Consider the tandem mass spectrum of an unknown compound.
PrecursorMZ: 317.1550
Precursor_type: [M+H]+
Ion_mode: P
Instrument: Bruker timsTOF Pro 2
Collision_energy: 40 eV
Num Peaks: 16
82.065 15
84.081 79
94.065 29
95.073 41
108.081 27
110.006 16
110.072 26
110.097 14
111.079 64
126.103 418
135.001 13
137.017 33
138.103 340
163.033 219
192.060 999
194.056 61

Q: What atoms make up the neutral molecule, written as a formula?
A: C15H20N6S
Q: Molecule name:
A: 2-ethyl-N-{[4-methyl-5-(propan-2-yl)-4H-1,2,4-triazol-3-yl]methyl}thieno[2,3-d]pyrimidin-4-amine
Q: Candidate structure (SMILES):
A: CCc1nc(NCc2nnc(C(C)C)n2C)c2ccsc2n1
